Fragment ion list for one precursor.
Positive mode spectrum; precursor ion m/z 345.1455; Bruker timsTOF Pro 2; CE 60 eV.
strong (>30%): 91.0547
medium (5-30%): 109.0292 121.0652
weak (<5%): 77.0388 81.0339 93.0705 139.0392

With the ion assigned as [M+H]+, the free molecule has mass 345.1455 - 1.0073 = 344.1382.
Elemental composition C18H20N2O5 (+2.9 ppm, RDBE 10), picked from 67 formulas within 10 ppm.
Observed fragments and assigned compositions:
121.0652 C8H9O+, loss of C10H12N2O4
109.0292 C6H5O2+, loss of C12H16N2O3
93.0705 C7H9+, loss of C11H12N2O5
91.0547 C7H7+, loss of C11H14N2O5; benzyl/tropylium
Annotated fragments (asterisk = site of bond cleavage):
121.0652 *Cc1ccccc1OC
93.0705 *Cc1ccccc1*
91.0547 *Cc1ccccc1*
The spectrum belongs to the C18H20N2O5 compound COc1ccccc1CNC(=O)NCCOc1ccc2c(c1)OCO2.
